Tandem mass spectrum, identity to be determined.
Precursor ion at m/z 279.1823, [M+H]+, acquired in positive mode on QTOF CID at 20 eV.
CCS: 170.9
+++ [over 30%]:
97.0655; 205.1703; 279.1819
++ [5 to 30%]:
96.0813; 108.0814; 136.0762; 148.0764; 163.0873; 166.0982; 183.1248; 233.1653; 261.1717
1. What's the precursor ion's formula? C14H23N4O2+
2. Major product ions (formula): 166.0982 C8H12N3O+; 97.0655 C6H9O+; 96.0813 C6H10N+
3. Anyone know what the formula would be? C14H22N4O2
4. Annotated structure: C=CC1OCCC1NC(=O)c1cn(CCC(C)C)nn1
5. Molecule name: rac-N-[(2R,3S)-2-ethenyloxolan-3-yl]-1-(3-methylbutyl)-1H-1,2,3-triazole-4-carboxamide
